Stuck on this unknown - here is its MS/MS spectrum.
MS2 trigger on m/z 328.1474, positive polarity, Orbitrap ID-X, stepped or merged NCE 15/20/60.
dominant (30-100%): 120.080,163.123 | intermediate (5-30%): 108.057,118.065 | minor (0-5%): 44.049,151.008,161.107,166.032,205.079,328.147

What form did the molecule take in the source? [M+H]+
Lost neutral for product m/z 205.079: C7H9NO
Chemical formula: C18H21N3OS
What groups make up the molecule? methoxy, aniline nitrogen, benzene ring, piperazine
Report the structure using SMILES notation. COc1ccc(NC(=S)N2CCN(c3ccccc3)CC2)cc1
